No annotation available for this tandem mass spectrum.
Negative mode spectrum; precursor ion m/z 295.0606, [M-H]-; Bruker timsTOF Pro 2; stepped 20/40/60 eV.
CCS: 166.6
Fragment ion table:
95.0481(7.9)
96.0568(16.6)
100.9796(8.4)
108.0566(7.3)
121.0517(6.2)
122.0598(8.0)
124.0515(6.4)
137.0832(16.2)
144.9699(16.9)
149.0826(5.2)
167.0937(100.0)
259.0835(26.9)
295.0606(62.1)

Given [M-H]-, one obtains M = 295.0606 + 1.0073 = 296.0679 Da.
Accurate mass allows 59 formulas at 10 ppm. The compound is C12H13ClN4O3 (+0.9 ppm, 8 rings plus double bonds).
Fragment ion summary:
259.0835 C12H11N4O3-, loss of hydrogen chloride (ClH)
167.0937 C7H11N4O-, loss of C5HClO2
137.0832 C6H9N4-, loss of C6H3ClO3
100.9796 C4H2ClO-, loss of C8H10N4O2
96.0568 C4H6N3-, loss of C8H6ClNO3
Matched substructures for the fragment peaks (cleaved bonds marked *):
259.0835 *c1ccc(C(=O)N2CCOC(c3nc(C)n[nH]3)C2)o1
167.0937 *N1CCOC(c2nc(C)n[nH]2)C1
100.9796 *c1ccc(Cl)o1
96.0568 *C(*)c1nc(C)n[nH]1
Spectrum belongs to 4-(5-chlorofuran-2-carbonyl)-2-(3-methyl-1H-1,2,4-triazol-5-yl)morpholine (C12H13ClN4O3); structure given as Cc1n[nH]c(C2CN(C(=O)c3ccc(Cl)o3)CCO2)n1.
